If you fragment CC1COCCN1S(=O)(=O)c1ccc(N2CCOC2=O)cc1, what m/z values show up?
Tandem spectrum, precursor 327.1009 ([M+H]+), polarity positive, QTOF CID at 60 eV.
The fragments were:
# dominant
134.0602 / 117.0576 / 106.0655 / 91.0545 / 79.0545 / 77.0389
# intermediate
116.0499 / 107.0132 / 105.0336 / 90.0469 / 90.0339 / 89.0390 / 78.0339 / 65.0393
# minor
100.0755 / 80.0493
